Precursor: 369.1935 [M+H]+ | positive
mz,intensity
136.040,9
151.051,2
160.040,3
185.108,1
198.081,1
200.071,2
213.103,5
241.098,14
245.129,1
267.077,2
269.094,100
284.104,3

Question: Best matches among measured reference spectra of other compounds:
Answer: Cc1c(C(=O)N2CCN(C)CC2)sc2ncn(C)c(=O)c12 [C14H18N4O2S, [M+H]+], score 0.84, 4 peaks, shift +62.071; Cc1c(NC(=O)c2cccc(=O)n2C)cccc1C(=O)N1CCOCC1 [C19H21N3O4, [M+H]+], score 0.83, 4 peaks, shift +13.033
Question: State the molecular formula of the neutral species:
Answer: C20H24N4O3
Question: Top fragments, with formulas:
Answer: 284.104 C15H14N3O3+; 269.094 C15H13N2O3+; 241.098 C14H13N2O2+; 213.103 C13H13N2O+; 136.040 C7H6NO2+
Question: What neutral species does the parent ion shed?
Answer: C5H11N (piperidine) to 284.104
Question: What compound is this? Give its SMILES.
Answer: Cc1ccc(NC(=O)c2cc(C(N)=O)cn2C)cc1C(=O)N1CCCCC1
Question: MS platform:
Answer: Bruker timsTOF Pro 2
Question: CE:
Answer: 40 eV
Question: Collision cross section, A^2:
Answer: 185.7
